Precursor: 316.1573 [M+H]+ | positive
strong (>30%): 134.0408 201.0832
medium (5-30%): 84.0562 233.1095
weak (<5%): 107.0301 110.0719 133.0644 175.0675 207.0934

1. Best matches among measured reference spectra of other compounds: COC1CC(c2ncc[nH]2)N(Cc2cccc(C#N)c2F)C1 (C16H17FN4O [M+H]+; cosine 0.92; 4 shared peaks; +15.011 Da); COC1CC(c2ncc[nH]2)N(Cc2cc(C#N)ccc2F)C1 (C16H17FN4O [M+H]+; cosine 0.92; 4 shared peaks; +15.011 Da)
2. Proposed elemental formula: C16H18FN5O
3. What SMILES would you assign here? C(#N)c1ccc(CN2CC(OC)CC2c2nc(C)n[nH]2)cc1F
4. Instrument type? Bruker timsTOF Pro 2
5. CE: 40 eV
6. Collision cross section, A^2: 175.3
